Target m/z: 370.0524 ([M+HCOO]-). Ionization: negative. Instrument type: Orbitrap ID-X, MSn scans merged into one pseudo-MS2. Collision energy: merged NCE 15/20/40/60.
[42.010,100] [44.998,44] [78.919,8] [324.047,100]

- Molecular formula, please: C12H16BrN5O
- Precursor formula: C13H17BrN5O3-
- Notes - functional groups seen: methoxy, benzene ring, aryl bromide
- Identified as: N-(5-bromo-2-methoxybenzyl)-N-(1-propyl-1H-tetraazol-5-yl)amine
- Top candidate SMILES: CCCn1nnnc1NCc1cc(Br)ccc1OC
